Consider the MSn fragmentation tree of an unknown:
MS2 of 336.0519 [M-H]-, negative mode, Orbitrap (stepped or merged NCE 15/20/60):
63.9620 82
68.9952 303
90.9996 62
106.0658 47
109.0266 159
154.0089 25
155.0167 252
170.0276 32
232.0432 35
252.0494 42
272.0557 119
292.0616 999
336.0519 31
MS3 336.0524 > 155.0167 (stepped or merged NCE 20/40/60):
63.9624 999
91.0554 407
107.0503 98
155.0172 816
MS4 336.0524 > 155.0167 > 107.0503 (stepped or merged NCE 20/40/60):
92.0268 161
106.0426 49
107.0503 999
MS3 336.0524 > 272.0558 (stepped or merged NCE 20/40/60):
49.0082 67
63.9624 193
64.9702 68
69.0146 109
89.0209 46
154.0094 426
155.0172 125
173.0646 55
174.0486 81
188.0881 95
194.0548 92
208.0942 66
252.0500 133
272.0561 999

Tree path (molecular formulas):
C13H13F3NO4S- -(C6H6F3NO2)-> C7H7O2S- -(OS)-> C7H7O-
C13H13F3NO4S- -(CHFO2)-> C12H12F2NO2S-
FORMULA: C13H14F3NO4S
SMILES: O=C(O)C1(C(F)(F)F)CCN(S(=O)(=O)c2cccc(C)c2)C1
